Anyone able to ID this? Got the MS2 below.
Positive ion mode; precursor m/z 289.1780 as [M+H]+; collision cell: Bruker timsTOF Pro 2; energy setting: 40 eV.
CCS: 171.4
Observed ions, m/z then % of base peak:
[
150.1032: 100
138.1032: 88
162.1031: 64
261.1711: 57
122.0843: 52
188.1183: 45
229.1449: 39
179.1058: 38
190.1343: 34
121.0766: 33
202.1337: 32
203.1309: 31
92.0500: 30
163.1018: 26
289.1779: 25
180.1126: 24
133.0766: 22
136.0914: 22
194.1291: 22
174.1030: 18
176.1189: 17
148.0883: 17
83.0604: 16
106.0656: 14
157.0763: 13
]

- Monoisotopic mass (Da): 288.1699
- Formula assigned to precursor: C14H21N6O+
- What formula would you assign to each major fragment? 202.1337 C12H16N3+, 190.1343 C11H16N3+, 188.1183 C11H14N3+, 162.1031 C9H12N3+, 150.1032 C8H12N3+, 138.1032 C7H12N3+, 122.0843 C7H10N2+, 121.0766 C7H9N2+
- The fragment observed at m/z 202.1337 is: C12H16N3+
- Anyone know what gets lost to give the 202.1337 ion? C2H5N3O
- What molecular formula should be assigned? C14H20N6O
- How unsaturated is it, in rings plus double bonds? 8
- Groups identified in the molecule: methoxy, aniline nitrogen, pyrrolidine, pyrimidine
- Identify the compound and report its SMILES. CCc1nc(C)cc(N2CC(OC)C(c3c[nH]nn3)C2)n1
